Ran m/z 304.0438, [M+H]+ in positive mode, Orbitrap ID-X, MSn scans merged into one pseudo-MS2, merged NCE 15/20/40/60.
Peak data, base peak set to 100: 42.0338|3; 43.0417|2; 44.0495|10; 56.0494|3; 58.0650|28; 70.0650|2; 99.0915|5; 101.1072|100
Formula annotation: C12H15Cl2N3S. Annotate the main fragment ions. 101.1072 C5H13N2+; 58.0650 C3H8N+; 44.0495 C2H6N+. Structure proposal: CN1CCN(C(=S)Nc2ccc(Cl)c(Cl)c2)CC1.
